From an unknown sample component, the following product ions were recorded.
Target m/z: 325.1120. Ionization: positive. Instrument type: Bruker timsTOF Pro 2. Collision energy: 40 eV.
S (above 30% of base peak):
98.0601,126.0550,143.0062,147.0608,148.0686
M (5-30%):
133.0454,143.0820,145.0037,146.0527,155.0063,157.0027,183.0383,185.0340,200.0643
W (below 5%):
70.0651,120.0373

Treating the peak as [M+H]+ leaves a neutral of 325.1120 - 1.0073 = 324.1047 Da.
Within 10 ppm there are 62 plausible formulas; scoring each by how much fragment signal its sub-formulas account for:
C11H15F3N4O4 +0.6 ppm, 78%
C16H18ClFN2O2 +2.0 ppm, 95%
C15H18FN2O3P +2.5 ppm, 89%
Chosen: C16H18ClFN2O2. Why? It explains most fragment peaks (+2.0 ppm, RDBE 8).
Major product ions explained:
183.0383 C10H9ClF+, loss of C6H10N2O2
155.0063 C8H5ClF+, loss of C8H14N2O2
148.0686 C10H9F+, loss of C6H10ClN2O2
147.0608 C10H8F+, loss of C6H11ClN2O2
143.0062 C7H5ClF+, loss of C9H14N2O2
126.0550 C6H8NO2+, loss of C10H11ClFN
98.0601 C5H8NO+, loss of C11H11ClFNO
Substructures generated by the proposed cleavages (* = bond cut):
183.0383 *CC1(c2ccc(F)cc2Cl)CC1
148.0686 *CC1(c2ccc(F)cc2*)CC1
147.0608 *CC1(c2ccc(F)cc2*)CC1
126.0550 *C(=O)C1CCNC(=O)C1
Record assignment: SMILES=O=C1CC(C(=O)NCC2(c3ccc(F)cc3Cl)CC2)CCN1; formula=C16H18ClFN2O2
